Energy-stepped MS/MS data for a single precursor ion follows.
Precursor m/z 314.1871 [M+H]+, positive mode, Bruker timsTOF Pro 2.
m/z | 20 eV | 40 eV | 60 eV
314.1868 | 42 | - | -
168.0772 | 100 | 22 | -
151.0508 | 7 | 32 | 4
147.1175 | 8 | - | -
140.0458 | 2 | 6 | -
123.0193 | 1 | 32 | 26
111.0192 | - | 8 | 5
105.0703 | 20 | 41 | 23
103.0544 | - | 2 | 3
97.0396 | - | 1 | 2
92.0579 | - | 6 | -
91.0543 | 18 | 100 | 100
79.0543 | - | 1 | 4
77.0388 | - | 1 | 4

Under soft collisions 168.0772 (C7H10N3O2+) leads; under hard collisions 91.0543 (C7H7+) leads.
Annotate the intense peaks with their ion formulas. 168.0772 C7H10N3O2+, 151.0508 C7H7N2O2+, 123.0193 C5H3N2O2+, 105.0703 C8H9+, 91.0543 C7H7+
What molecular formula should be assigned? C18H23N3O2
In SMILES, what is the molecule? CC(C)CC(NC(=O)c1cnn2c1OCCC2)c1ccccc1
